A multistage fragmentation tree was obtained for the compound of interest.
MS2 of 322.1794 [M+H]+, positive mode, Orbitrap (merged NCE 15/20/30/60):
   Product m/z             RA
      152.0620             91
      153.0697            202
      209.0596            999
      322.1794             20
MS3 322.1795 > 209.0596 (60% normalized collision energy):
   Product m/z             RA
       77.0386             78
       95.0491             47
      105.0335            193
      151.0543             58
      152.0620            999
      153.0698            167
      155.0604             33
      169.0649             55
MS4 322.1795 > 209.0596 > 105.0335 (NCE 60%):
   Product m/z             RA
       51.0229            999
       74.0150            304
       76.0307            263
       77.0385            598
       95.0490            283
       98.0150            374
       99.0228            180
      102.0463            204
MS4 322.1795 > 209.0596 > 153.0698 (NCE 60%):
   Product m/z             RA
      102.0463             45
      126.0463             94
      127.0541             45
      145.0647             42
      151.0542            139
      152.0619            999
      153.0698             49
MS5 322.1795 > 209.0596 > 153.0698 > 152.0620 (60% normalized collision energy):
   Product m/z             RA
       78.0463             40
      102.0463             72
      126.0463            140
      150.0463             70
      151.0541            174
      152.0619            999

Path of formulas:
C21H24NO2+ -(C7H15N)-> C14H9O2+ -(C7H4O)-> C7H5O+
C21H24NO2+ -(C7H15N)-> C14H9O2+ -(C2O2)-> C12H9+ -(H)-> C12H8+
{"formula": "C21H23NO2", "smiles": "CC1CCC(N2C(=O)c3ccccc3C2(O)c2ccccc2)CC1"}
